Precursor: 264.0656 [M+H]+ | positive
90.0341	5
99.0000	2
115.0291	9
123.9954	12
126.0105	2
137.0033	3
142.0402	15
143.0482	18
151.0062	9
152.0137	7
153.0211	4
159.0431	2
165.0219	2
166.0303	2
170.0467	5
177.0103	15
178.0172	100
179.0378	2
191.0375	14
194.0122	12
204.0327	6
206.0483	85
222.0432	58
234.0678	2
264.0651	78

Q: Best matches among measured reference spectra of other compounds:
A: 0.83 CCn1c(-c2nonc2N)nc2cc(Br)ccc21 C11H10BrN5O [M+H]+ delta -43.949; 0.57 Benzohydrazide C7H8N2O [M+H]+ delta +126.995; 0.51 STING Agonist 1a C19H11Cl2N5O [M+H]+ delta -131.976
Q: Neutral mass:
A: 263.0574
Q: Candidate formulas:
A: C10H15Cl2N3O (-3.4 ppm), C11H10ClN5O (+3.6 ppm), C11H9F4NO2 (+5.3 ppm), C7H14N5O2PS (-8.6 ppm), C8H14ClN5OS (-9.3 ppm); 32 CHNOPSFCl formulas within 10 ppm
Q: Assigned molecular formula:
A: C11H10ClN5O
Q: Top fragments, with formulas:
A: 170.0467 C8H4N5+, 153.0211 C7H6ClN2+, 151.0062 C7H4ClN2+, 115.0291 C7H3N2+
Q: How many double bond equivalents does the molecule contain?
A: 9
Q: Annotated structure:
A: CCn1c(-c2nonc2N)nc2ccc(Cl)cc21
Q: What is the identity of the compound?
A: 4-(6-chloro-1-ethyl-1H-1,3-benzodiazol-2-yl)-1,2,5-oxadiazol-3-amine
Q: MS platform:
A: Bruker timsTOF Pro 2
Q: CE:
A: stepped 20/40/60 eV
Q: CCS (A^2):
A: 155.9
